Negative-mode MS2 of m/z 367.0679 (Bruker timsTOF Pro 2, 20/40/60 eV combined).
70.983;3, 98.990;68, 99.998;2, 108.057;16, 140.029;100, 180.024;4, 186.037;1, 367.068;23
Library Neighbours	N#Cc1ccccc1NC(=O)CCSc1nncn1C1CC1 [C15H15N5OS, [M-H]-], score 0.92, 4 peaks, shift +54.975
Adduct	[M-H]-
Formula	C15H14F2N4O3S
Fragments	180.024 C7H6N3OS-, 140.029 C5H6N3S-, 108.057 C5H6N3-
Smiles	O=C(CSc1nncn1C1CC1)NC(=O)c1ccc(OC(F)F)cc1
Name	N-{2-[(4-cyclopropyl-4H-1,2,4-triazol-3-yl)sulfanyl]acetyl}-4-(difluoromethoxy)benzamide
